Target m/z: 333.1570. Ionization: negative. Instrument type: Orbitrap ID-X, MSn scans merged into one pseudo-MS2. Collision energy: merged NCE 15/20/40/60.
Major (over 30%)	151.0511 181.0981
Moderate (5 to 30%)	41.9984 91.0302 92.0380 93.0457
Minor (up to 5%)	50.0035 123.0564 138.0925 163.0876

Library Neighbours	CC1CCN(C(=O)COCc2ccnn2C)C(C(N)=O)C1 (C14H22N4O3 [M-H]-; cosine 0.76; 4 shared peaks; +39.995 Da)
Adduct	[M-H]-
Candidate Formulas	C16H22N4O4 (+0.5 ppm), C16H30O3S2 (+1.9 ppm), C13H23FN4O5 (-2.9 ppm), C9H19F5N8 (-3.0 ppm); 20 CHNOPSFCl formulas within 5 ppm
Formula	C16H22N4O4
Groups	ester; amide; methoxy; secondary amine; pyridine
Smiles	COC(=O)c1cccc(NC(=O)CNC2(C(N)=O)CCCCC2)n1
